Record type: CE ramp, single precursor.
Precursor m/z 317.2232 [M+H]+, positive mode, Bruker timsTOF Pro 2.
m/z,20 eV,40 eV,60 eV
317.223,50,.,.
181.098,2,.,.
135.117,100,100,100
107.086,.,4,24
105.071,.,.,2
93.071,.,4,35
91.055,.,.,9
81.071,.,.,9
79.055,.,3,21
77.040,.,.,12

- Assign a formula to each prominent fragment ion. 135.117 C10H15+; 107.086 C8H11+; 93.071 C7H9+; 79.055 C6H7+; 77.040 C6H5+
- Candidate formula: C19H28N2O2
- Which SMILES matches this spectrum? CC1OCCC1C(=O)N(CCC#N)C12CC3CC(CC(C3)C1)C2
